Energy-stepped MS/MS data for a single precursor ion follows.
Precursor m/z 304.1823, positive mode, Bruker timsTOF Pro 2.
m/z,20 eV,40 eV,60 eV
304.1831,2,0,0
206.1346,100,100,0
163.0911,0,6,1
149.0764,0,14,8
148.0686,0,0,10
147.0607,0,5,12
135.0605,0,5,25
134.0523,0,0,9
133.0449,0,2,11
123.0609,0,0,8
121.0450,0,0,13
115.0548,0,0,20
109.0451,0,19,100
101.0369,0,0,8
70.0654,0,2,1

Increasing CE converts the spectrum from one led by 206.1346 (C13H17FN+) to one led by 109.0451 (C7H6F+).
{"adduct": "[M+H]+", "formula": "C17H22FN3O", "smiles": "C1CN(Cc2nnc(CC)o2)CCCC1c1ccc(F)cc1"}
